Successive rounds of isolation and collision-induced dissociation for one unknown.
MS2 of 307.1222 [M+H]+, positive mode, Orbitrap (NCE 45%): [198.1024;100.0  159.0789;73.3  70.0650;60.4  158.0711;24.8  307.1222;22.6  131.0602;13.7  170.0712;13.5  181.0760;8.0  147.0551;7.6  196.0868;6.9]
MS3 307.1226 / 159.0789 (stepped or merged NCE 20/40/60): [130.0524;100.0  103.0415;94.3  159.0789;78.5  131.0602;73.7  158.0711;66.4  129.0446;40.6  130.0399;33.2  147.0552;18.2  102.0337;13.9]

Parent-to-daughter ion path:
C14H19N4O2S+, minus C5H10NO2S gives C9H9N3+
Question: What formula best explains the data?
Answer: C14H18N4O2S
Question: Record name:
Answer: N-methyl-N-[1-(quinoxalin-2-yl)pyrrolidin-3-yl]methanesulfonamide
Question: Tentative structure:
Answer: c1ccc2ncc(N3CCC(N(C)S(C)(=O)=O)C3)nc2c1
